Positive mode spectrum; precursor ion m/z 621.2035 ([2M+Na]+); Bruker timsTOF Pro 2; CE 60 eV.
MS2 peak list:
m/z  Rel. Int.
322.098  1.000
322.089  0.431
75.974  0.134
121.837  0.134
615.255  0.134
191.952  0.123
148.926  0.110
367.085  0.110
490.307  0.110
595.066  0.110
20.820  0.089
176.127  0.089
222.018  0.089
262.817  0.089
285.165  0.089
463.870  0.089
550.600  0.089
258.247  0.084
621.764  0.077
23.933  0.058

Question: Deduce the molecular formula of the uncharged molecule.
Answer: C16H14FN3O2
